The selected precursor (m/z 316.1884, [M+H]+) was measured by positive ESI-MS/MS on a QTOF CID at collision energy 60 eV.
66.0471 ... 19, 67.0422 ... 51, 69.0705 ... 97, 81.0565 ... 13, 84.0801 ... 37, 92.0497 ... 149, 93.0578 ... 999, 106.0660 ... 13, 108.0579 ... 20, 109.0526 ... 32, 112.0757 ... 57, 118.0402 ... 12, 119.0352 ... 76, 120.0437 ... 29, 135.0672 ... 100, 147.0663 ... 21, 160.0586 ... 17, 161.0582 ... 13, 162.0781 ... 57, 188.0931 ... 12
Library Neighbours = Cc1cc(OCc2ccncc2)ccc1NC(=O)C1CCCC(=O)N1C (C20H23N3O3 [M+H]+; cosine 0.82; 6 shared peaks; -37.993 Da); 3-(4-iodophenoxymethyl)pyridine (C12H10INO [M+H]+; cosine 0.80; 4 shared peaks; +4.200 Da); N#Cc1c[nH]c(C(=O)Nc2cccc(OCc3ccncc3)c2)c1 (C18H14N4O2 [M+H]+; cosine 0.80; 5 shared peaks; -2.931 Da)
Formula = C15H21N7O
Diagnostic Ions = 84.0801 = tetrahydropyridinium (piperidine type)
Groups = urea, piperidine, piperazine, imidazole, pyrimidine
Smiles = O=C(N1CCCCC1)N1CCN(c2ncnc3nc[nH]c23)CC1
Name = 6-[4-(piperidine-1-carbonyl)piperazin-1-yl]-7H-purine
